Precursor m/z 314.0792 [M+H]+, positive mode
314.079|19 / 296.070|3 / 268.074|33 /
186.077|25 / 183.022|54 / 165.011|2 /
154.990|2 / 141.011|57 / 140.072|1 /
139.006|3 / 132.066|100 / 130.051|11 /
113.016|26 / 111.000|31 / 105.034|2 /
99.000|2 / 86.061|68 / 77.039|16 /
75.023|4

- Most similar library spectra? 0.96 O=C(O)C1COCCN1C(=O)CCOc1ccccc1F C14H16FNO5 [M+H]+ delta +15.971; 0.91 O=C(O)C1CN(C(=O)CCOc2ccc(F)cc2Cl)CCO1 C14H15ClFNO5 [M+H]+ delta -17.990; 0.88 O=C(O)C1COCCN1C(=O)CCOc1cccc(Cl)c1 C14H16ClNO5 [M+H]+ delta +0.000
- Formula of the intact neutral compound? C14H16ClNO5
- Exercise: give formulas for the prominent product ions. 268.074 C13H15ClNO3+, 183.022 C9H8ClO2+, 141.011 C7H6ClO+, 132.066 C5H10NO3+, 86.061 C4H8NO+
- Determine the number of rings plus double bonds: 7
- What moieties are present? carboxylic acid, amide, benzene ring, morpholine, aryl chloride
- Any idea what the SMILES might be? O=C(O)C1COCCN1C(=O)CCOc1ccccc1Cl
- Which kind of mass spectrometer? Bruker timsTOF Pro 2
- Collision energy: 20/40/60 eV combined
- CCS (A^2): 168.9
